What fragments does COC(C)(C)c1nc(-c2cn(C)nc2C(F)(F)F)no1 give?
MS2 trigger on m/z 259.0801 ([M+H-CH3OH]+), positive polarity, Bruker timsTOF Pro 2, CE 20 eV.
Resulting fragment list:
M/Z = 69.034,239.074,240.083,259.080
rel. int. = 88,999,68,43
Collision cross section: 145.8
